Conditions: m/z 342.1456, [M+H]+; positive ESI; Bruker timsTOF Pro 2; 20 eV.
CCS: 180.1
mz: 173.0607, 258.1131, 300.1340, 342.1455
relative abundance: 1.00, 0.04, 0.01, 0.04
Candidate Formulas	C18H19N3O4 (+2.2 ppm), C19H20FN3S (+6.2 ppm), C13H17F2N7O2 (-8.4 ppm), C8H20ClF4N7O (+8.6 ppm), C15H29ClFNS2 (-9.0 ppm); 55 CHNOPSFCl formulas within 10 ppm
Formula	C18H19N3O4
Precursor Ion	C18H20N3O4+
Smiles	CCc1ccc2occ(C(=O)N3CCOCC3c3noc(C)n3)c2c1
